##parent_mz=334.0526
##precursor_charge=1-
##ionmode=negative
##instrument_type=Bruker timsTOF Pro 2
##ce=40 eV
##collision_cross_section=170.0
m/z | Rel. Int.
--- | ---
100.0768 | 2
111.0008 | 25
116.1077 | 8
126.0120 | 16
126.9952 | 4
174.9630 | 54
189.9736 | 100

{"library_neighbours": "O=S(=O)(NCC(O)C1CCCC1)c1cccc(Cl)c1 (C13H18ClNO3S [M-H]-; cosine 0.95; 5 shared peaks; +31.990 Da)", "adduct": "[M-H]-", "neutral_mass": "335.0594", "formula": "C13H18ClNO5S", "smiles": "CC(C)C(C)(O)CNS(=O)(=O)c1cc(Cl)cc(C(=O)O)c1", "name": "3-chloro-5-[(2-hydroxy-2,3-dimethylbutyl)sulfamoyl]benzoic acid"}
